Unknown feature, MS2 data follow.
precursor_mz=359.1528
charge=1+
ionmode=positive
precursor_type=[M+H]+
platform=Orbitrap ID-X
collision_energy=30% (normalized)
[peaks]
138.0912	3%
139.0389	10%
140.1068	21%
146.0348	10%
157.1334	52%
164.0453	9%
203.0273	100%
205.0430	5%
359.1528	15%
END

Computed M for [M+H]+: 359.1528 - 1.0073 = 358.1455
Candidates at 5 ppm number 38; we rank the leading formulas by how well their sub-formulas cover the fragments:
C18H22N4O2S -2.3 ppm, 95%
C17H24ClFN2O3 -1.2 ppm, 91%
C11H19FN10OS +2.0 ppm, 91%
C16H24FN2O4P -0.7 ppm, 89%
Fragment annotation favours C18H22N4O2S, with a -2.3 ppm error and RDBE of 10.
With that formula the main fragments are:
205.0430 C10H9N2OS+, loss of C8H14N2O
203.0273 C10H7N2OS+, loss of C8H16N2O
157.1334 C8H17N2O+, loss of C10H6N2OS
140.1068 C8H14NO+, loss of C10H9N3OS
Each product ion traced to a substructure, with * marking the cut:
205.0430 *C(=O)Cc1csc(-c2ccccn2)n1
203.0273 *C(=O)Cc1csc(-c2ccccn2)n1
157.1334 *NCC1CN2CCCC2CO1
140.1068 *CC1CN2CCCC2CO1
Candidate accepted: O=C(Cc1csc(-c2ccccn2)n1)NCC1CN2CCCC2CO1, C18H22N4O2S.
